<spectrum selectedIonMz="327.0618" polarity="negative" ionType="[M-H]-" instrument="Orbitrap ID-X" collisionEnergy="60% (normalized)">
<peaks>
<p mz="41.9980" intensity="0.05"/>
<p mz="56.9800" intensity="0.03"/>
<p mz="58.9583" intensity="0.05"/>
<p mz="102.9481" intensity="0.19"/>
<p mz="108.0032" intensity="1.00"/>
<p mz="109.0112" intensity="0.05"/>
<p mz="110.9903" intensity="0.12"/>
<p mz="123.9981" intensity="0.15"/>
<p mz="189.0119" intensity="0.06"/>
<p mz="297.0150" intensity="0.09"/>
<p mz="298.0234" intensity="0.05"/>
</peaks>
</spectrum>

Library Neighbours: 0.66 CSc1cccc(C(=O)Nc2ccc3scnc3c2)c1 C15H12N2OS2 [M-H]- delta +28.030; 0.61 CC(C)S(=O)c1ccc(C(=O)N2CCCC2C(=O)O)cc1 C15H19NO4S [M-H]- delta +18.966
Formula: C17H16N2OS2
Fragments: 297.0150 C15H9N2OS2-; 189.0119 C9H5N2OS-; 108.0032 C6H4S-
Groups: amide, thioether, benzene ring, thiazole
Smiles: CCSc1cccc(C(=O)Nc2ccc3nc(C)sc3c2)c1
